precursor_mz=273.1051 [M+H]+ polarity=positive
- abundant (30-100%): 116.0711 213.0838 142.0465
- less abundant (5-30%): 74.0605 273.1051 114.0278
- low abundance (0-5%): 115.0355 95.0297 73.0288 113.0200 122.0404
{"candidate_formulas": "C12H14F2N2O3 (+2.1 ppm), C16H17O2P (+4.4 ppm), C9H21ClN2O3S (+6.2 ppm); 28 CHNOPSFCl formulas within 10 ppm", "formula": "C12H14F2N2O3", "fragments": "213.0838 C10H11F2N2O+, 142.0465 C7H6F2N+, 116.0711 C5H10NO2+", "groups": "carboxylic acid; amide; tertiary amine; benzene ring; aryl fluoride", "smiles": "CN(CCC(=O)O)CC(=O)Nc1cc(F)cc(F)c1", "name": "3-({[(3,5-difluorophenyl)carbamoyl]methyl}(methyl)amino)propanoic acid", "instrument": "Bruker timsTOF Pro 2", "collision_energy": "stepped 20/40/60 eV", "ccs": "164.4"}
